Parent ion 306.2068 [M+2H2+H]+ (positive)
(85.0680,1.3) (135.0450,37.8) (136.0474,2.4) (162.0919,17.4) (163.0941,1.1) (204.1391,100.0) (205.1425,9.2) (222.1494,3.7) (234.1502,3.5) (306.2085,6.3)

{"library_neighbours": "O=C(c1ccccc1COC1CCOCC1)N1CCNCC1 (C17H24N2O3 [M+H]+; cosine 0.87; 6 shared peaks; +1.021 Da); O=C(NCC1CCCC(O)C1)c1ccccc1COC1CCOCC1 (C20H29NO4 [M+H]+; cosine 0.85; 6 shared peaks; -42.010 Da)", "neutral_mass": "301.1678", "formula": "C18H23NO3", "fragments": "222.1494 C13H20NO2+; 204.1391 C13H18NO+; 162.0919 C10H12NO+", "groups": "amide, alcohol, benzene ring, furan", "smiles": "Cc1ccoc1C(=O)NCC(C)(Cc1ccccc1)C(C)O", "instrument": "Bruker timsTOF Pro 2", "collision_energy": "20 eV", "ccs": "170.7"}
